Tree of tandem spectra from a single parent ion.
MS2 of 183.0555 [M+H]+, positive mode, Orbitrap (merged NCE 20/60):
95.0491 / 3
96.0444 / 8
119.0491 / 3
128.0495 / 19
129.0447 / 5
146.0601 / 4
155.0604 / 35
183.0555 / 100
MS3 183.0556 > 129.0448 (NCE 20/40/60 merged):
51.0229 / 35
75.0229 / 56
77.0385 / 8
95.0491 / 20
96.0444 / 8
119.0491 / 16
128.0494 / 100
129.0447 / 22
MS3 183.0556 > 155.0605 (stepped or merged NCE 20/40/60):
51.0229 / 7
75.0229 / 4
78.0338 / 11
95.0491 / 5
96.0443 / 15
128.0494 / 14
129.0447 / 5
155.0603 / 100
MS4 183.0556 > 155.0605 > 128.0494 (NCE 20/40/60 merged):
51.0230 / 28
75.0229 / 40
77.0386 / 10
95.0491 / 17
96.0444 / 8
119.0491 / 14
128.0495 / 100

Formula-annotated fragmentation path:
C11H7N2O+ -(C3H2O)-> C8H5N2+
C11H7N2O+ -(CO)-> C10H7N2+ -(CHN)-> C9H6N+
Empirical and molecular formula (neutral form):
C11H6N2O
SMILES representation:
O=C1c2ncccc2-c2cccnc21
Name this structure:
1,8-Diazafluoren-9-one
